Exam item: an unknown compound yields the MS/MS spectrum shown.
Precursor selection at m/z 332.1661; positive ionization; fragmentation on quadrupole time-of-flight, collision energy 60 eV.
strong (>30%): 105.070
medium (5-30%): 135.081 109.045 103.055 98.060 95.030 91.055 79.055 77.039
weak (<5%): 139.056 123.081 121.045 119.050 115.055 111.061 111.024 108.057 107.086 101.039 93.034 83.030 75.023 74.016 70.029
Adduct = [M+H]+
Formula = C19H22FNO3
Smiles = Cc1ccc(C)c(OCCC(=O)NCCOc2ccccc2F)c1
